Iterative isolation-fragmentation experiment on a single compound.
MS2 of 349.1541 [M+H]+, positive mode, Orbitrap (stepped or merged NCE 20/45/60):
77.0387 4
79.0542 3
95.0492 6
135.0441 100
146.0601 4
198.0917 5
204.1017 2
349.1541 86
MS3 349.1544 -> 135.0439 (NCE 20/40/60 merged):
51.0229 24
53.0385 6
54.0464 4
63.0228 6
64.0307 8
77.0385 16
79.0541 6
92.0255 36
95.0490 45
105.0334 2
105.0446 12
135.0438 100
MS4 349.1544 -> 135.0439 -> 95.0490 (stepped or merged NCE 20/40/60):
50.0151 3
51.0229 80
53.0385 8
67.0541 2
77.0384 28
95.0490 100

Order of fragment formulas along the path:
C21H21N2O3+ -(C13H14N2O)-> C8H7O2+ -(C2O)-> C6H7O+
{"formula": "C21H20N2O3", "smiles": "COc1ccccc1C(=O)N1CCC(Oc2cccc3cccnc23)C1"}
